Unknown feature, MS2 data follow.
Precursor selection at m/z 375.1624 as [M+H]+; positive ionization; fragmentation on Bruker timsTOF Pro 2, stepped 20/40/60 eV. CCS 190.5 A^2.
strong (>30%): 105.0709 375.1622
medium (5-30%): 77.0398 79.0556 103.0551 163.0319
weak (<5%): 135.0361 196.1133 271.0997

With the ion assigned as [M+H]+, the free molecule has mass 375.1624 - 1.0073 = 374.1551.
Accurate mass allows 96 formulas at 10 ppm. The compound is C22H19FN4O (+2.2 ppm, 15 rings plus double bonds).
Peak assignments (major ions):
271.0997 C14H12FN4O+, loss of C8H8
163.0319 C8H4FN2O+, loss of C14H16N2
Which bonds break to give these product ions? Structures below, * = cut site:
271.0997 *N(Cc1cccnc1)C(=O)c1cc(F)cc2[nH]cnc12
163.0319 *C(=O)c1cc(F)cc2[nH]cnc12
This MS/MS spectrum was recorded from Cc1ccccc1CN(Cc1cccnc1)C(=O)c1cc(F)cc2[nH]cnc12, which has the formula C22H19FN4O.
